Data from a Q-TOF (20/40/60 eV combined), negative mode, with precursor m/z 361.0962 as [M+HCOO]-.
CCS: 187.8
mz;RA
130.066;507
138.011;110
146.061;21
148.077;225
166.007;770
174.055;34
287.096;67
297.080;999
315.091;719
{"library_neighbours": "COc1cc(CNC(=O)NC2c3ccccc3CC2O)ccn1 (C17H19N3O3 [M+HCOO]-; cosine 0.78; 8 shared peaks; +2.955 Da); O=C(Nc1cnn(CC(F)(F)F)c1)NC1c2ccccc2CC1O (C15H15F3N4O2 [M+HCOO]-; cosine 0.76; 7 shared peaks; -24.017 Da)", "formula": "C17H17ClN2O2", "fragments": "315.091 C17H16ClN2O2-, 297.080 C17H14ClN2O-, 166.007 C8H5ClNO-, 148.077 C9H10NO-, 130.066 C9H8N-", "smiles": "O=C(NCc1cccc(Cl)c1)NC1c2ccccc2CC1O"}
